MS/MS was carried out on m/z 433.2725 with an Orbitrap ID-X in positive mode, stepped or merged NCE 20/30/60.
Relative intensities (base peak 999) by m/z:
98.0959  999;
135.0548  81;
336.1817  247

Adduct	[M+H]+
Formula	C25H32N6O
Name	MELK-8a
Smiles	n1ccc(-c2cnn(-c3ccc(N4CCN(C)CC4)cc3)c2)c(OCC2CCNCC2)c1
